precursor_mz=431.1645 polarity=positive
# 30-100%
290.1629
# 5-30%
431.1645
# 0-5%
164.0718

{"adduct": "[M+H]+", "formula": "C22H26N2O5S", "smiles": "O=C(CN(c1ccc2c(c1)OCCO2)S(=O)(=O)c1ccccc1)N1CCCCCC1", "name": "N-[2-(azepan-1-yl)-2-oxoethyl]-N-(2,3-dihydro-1,4-benzodioxin-6-yl)benzenesulfonamide", "instrument": "Orbitrap ID-X", "collision_energy": "NCE 15"}
